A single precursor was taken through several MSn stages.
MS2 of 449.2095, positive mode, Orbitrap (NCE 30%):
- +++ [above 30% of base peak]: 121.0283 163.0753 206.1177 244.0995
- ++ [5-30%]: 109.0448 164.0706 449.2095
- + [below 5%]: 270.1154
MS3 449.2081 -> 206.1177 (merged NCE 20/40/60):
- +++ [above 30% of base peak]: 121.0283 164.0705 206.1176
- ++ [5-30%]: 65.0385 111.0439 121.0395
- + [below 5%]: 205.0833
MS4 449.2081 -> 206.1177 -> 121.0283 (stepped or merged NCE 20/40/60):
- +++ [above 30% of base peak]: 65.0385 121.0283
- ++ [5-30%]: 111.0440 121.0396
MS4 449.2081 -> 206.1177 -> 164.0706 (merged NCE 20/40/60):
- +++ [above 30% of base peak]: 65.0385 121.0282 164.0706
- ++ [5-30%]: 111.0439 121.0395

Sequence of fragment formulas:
C24H26FN6O2+ -(C12H10FN5)-> C12H16NO2+ -(C5H11N)-> C7H5O2+
C24H26FN6O2+ -(C12H10FN5)-> C12H16NO2+ -(C3H6)-> C9H10NO2+
Question: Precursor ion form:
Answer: [M+H]+
Question: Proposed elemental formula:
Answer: C24H25FN6O2
Question: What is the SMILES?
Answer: CC(C)Oc1ccc(C(=O)NCCn2ncc3c(NCc4ccc(F)cc4)ncnc32)cc1
